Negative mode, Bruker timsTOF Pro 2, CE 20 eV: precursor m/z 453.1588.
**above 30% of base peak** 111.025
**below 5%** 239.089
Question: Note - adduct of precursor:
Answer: [M+HCOO]-
Question: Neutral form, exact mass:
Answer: 408.1598
Question: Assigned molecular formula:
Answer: C22H21FN4O3
Question: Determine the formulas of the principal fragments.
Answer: 111.025 C6H4FO-
Question: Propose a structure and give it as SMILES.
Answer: Cc1cc(C)cc(-n2ncc3c(=O)n(CC(O)COc4ccccc4F)cnc32)c1
